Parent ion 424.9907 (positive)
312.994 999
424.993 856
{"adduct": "[M+H]+", "formula": "C20H12N2OS4", "precursor_ion": "C20H13N2OS4+", "smiles": "N#Cc1c(-c2cccs2)cc(-c2cccs2)nc1SCC(=O)c1cccs1", "name": "RCM-1", "instrument": "Orbitrap ID-X", "collision_energy": "NCE 20"}
